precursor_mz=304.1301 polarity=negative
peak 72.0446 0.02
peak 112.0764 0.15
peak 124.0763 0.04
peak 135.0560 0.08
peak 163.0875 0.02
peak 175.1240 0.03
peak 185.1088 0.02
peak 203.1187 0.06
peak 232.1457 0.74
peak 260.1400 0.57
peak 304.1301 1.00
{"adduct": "[M-H]-", "formula": "C15H19N3O4", "precursor_ion": "C15H18N3O4-", "fragments": "260.1400 C14H18N3O2-; 232.1457 C13H18N3O-; 112.0764 C6H10NO-", "groups": "carboxylic acid, amide, pyridine, piperidine", "smiles": "CNC(=O)C1CCC(C(=O)O)N(C(=O)c2ncccc2C)C1", "instrument": "Bruker timsTOF Pro 2", "collision_energy": "20 eV", "ccs": "180.8"}
